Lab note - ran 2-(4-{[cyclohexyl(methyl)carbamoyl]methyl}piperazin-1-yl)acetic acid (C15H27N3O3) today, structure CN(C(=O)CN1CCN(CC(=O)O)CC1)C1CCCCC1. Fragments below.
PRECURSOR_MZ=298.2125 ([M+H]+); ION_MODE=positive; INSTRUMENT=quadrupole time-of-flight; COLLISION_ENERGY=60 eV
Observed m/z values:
{70.0658   25 [C4H8N+] | 82.0656   34 [C5H8N+] | 83.0609   181 [C4H7N2+] | 86.0605   62 [C4H8NO+] | 97.0766   197 [C5H9N2+] | 98.0844   999 [C5H10N2+] | 111.0922   46 [C6H11N2+] | 114.0558   50 [C5H8NO2+] | 142.0740   36 [C6H10N2O2+]}
